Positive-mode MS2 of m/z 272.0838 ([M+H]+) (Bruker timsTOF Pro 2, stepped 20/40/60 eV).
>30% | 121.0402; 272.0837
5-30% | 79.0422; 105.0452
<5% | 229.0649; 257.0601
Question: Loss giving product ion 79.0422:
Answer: C9H6FN2O2
Question: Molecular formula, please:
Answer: C14H10FN3O2
Question: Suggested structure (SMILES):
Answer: COc1ccc(-c2nc(-c3ccncc3)no2)c(F)c1
Question: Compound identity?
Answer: 4-[5-(2-fluoro-4-methoxyphenyl)-1,2,4-oxadiazol-3-yl]pyridine
